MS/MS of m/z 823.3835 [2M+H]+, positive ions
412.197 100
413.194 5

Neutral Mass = 411.1871
Formula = C22H23F2N5O
Instrument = Bruker timsTOF Pro 2
Collision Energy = 60 eV
Ccs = 264.4
